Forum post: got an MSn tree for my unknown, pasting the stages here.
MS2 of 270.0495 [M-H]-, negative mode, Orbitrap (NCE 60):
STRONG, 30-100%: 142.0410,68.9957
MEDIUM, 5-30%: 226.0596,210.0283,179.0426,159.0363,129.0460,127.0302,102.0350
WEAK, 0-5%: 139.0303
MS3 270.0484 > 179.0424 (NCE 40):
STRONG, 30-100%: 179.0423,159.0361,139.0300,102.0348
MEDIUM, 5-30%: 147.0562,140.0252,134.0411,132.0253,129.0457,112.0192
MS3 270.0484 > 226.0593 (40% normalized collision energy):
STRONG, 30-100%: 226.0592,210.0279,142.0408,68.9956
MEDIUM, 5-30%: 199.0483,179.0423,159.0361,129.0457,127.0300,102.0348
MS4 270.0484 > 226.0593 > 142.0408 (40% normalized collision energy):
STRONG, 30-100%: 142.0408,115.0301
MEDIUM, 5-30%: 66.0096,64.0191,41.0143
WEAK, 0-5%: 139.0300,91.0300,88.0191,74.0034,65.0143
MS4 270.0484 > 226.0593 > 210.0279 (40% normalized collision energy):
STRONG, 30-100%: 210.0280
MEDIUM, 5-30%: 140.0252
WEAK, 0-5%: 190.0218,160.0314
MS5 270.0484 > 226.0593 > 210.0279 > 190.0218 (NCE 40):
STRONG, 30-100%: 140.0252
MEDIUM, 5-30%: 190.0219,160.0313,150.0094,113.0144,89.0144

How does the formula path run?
C11H7F3N3O2- -(C2H2FNO2)-> C9H5F2N2-
C11H7F3N3O2- -(CO2)-> C10H7F3N3- -(C2H3F3)-> C8H4N3-
C11H7F3N3O2- -(CO2)-> C10H7F3N3- -(CH4)-> C9H3F3N3- -(FH)-> C9H2F2N3-
Formula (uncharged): C11H8F3N3O2. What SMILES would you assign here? O=C(O)CNc1nc(C(F)(F)F)nc2ccccc12. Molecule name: 2-{[2-(trifluoromethyl)quinazolin-4-yl]amino}acetic acid.
